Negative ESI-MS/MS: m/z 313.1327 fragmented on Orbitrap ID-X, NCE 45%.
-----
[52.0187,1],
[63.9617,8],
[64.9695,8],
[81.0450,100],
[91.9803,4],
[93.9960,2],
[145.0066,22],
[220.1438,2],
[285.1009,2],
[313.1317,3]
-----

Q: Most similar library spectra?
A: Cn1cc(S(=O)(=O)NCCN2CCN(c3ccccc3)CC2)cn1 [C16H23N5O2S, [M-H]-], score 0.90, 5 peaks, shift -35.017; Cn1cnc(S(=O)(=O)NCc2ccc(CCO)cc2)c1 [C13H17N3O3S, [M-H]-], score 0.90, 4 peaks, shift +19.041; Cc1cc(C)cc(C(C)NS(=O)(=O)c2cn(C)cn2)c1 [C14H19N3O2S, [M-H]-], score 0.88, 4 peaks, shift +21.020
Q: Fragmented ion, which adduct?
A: [M-H]-
Q: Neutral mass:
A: 314.1413
Q: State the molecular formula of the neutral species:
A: C13H22N4O3S
Q: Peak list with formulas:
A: 145.0066 C4H5N2O2S-, 81.0450 C4H5N2-, 63.9617 O2S-
Q: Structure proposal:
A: Cn1cc(S(=O)(=O)NCC2(N3CCOCC3)CCC2)cn1
